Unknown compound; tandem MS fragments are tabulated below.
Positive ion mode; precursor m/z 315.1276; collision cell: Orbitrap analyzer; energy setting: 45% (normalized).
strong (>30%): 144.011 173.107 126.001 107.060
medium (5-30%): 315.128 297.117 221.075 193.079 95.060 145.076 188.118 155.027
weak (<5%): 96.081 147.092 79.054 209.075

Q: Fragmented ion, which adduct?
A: [M+H]+
Q: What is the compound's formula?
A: C16H18N4OS
Q: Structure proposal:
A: Cc1nc(C(=O)N2CCC3CN(c4ccccn4)CC32)cs1
